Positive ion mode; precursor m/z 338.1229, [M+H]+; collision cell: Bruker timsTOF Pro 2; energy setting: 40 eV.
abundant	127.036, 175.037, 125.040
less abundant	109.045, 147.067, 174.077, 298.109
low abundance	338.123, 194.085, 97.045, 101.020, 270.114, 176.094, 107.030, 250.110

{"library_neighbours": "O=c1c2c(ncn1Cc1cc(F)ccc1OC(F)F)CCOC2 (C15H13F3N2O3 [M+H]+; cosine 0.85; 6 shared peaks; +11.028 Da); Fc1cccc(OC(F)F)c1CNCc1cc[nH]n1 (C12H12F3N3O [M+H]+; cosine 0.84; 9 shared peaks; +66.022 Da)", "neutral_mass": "337.1150", "candidate_formulas": "C12H23F4NOS2 (-0.3 ppm), C12H24ClN5S2 (-1.6 ppm), C15H14F3N5O (+1.7 ppm), C11H21FN5O2PS (+5.5 ppm), C10H20F4N3O3P (-6.6 ppm); 58 CHNOPSFCl formulas within 10 ppm", "formula": "C15H14F3N5O", "fragments": "175.037 C8H6F3O+; 147.067 C7H7N4+; 127.036 C7H5F2+; 125.040 C7H6FO+; 109.045 C7H6F+", "smiles": "Cc1nc(NCc2c(F)cccc2OC(F)F)c2cnn(C)c2n1"}
